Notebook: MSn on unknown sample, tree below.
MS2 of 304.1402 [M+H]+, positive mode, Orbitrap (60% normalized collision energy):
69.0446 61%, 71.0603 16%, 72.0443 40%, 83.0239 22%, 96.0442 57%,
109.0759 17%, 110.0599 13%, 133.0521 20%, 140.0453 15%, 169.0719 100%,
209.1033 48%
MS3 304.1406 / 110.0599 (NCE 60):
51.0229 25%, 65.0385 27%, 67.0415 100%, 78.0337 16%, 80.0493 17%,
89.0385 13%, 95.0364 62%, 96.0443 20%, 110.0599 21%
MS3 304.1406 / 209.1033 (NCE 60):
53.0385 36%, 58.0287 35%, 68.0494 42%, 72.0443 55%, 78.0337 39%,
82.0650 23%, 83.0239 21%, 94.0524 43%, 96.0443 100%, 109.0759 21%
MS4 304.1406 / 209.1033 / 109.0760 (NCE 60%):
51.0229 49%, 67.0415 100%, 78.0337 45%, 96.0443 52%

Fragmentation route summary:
C14H18N5O3+, minus C8H10N4O2 gives C6H8NO+
C14H18N5O3+, minus C5H5NO gives C9H13N4O2+
Formula: C14H17N5O3
Smiles: COc1nc(OC)nc(N2CC(COc3cccnc3)C2)n1
